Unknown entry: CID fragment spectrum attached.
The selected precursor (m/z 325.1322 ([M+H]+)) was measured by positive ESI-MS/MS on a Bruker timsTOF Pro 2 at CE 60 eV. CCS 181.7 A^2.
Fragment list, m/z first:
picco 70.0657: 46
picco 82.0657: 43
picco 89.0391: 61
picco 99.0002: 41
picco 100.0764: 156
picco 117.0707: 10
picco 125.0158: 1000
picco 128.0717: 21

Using [M+H]+, the arithmetic 325.1322 - 1.0073 gives 324.1249 Da for M.
Taking C16H21ClN2O3 from the 50 candidates at 10 ppm (+2.6 ppm error, RDBE 7).
Product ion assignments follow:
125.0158 C7H6Cl+, loss of C9H16N2O3; chlorobenzyl
100.0764 C5H10NO+, loss of C11H12ClNO2
89.0391 C7H5+, loss of C9H17ClN2O3
82.0657 C5H8N+, loss of C11H14ClNO3
70.0657 C4H8N+, loss of C12H14ClNO3; pyrrolinium (proline/pyrrolidine immonium)
Structural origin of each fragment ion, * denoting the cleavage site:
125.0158 *C(*)c1ccc(Cl)cc1
100.0764 *CC(=O)NC(*)CC
82.0657 *CN1CCCC1*
70.0657 *C1CCCN1*
Identified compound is 1-({[1-(4-chlorophenyl)propyl]carbamoyl}methyl)pyrrolidine-2-carboxylic acid; C16H21ClN2O3; CCC(NC(=O)CN1CCCC1C(=O)O)c1ccc(Cl)cc1
